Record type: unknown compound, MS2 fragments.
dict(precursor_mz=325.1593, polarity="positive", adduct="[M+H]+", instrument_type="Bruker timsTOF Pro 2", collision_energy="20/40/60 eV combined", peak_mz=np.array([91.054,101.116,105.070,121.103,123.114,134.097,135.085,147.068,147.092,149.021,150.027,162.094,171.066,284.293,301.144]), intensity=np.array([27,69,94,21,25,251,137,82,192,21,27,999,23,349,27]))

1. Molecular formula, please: C16H24N2O3S
2. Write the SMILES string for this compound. C1COc2c(C)cc(C)cc2N1S(=O)(=O)N1CCCC(C)C1
